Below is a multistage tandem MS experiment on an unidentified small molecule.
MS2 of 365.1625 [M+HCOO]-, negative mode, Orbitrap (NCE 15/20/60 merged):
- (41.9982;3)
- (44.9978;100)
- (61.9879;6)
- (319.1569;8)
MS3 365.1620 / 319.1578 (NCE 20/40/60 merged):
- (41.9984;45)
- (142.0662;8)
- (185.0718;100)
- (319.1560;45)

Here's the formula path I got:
C20H21N4O3-, minus CH2O2 gives C19H19N4O-
Q: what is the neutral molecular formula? C19H20N4O. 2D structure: C1CCn2ncc(CNC(=O)c3ccc(-n4cccc4)cc3)c2C1.
